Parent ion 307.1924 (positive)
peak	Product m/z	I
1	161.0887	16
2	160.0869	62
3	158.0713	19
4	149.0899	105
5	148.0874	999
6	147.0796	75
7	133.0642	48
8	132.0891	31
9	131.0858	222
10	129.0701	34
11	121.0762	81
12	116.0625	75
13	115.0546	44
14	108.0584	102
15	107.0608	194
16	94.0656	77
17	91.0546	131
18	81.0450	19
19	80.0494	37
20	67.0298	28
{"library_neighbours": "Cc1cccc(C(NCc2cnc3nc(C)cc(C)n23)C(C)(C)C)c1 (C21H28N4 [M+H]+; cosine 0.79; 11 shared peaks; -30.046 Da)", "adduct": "[M+H]+", "candidate_formulas": "C19H22N4 (+2.2 ppm), C11H23F5N4 (+2.7 ppm), C15H30O4S (-4.4 ppm), C14H28FN2O2P (-6.9 ppm); 18 CHNOPSFCl formulas within 10 ppm", "formula": "C19H22N4", "diagnostic_ions": "91.0546 = benzyl/tropylium", "smiles": "Cc1cc(C)n2c(CNC3CCc4c(C)cccc43)cnc2n1", "instrument": "Bruker timsTOF Pro 2", "collision_energy": "60 eV", "ccs": "170.6"}
